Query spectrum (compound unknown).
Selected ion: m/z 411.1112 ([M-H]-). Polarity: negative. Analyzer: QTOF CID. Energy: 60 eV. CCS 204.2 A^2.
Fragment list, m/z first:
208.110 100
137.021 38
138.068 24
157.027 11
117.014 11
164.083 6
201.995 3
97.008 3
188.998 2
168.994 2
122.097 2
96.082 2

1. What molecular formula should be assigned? C18H19F3N4O2S
2. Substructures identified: urea; benzene ring; morpholine; trifluoromethyl
3. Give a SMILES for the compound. CC1CN(C(=O)Nc2nnc(-c3ccc(C(F)(F)F)cc3)s2)CC(C2CC2)O1
